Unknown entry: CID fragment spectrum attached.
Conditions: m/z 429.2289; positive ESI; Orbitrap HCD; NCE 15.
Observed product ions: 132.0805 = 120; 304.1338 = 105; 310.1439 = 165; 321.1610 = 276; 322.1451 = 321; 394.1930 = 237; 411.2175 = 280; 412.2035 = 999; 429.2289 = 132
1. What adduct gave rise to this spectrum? [M+H]+
2. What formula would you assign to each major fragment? 412.2035 C26H26N3O2+; 411.2175 C26H27N4O+; 394.1930 C26H24N3O+; 321.1610 C20H21N2O2+; 304.1338 C20H18NO2+; 132.0805 C9H10N+
3. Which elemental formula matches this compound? C26H28N4O2
4. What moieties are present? amide; primary amine; aniline nitrogen; benzene ring
5. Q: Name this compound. CORIN
6. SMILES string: Nc1ccccc1NC(=O)c1ccc(CCCC(=O)Nc2ccc(C3CC3N)cc2)cc1
